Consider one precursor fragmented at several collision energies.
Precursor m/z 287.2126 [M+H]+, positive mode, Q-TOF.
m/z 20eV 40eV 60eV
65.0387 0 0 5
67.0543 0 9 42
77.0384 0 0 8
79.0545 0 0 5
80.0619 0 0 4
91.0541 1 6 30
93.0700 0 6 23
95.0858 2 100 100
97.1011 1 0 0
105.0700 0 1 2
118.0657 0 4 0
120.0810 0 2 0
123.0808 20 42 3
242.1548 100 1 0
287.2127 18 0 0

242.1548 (C16H20NO+) is most intense at low collision energy but is overtaken by 95.0858 (C7H11+) at high collision energy.
Q: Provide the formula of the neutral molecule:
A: C18H26N2O
Q: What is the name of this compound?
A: N-({4-[(dimethylamino)methyl]phenyl}methyl)bicyclo[4.1.0]heptane-1-carboxamide
Q: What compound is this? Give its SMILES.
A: CN(C)Cc1ccc(CNC(=O)C23CCCCC2C3)cc1
